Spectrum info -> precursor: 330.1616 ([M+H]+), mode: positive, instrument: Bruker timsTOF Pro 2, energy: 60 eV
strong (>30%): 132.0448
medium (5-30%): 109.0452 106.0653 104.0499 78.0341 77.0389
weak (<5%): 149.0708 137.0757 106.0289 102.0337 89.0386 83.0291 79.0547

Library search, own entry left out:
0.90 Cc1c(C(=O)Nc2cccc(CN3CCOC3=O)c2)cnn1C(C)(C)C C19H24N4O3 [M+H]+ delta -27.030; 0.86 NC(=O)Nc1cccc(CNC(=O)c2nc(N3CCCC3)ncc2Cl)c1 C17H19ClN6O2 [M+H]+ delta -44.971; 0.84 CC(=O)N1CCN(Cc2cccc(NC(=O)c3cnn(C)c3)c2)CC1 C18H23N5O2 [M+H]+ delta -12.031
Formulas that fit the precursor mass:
C20H24ClNO (-1.0 ppm), C18H20FN3O2 (+1.1 ppm), C15H24ClF4N (+3.0 ppm), C16H19F4N3 (+8.5 ppm); 40 CHNOPSFCl formulas within 10 ppm
What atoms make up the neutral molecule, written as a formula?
C18H20FN3O2
Assign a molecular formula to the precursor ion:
C18H21FN3O2+
Product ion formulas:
132.0448 C8H6NO+, 109.0452 C7H6F+, 77.0389 C6H5+
Top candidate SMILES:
CC(C)(C(=O)NCc1cccc(NC(N)=O)c1)c1ccccc1F
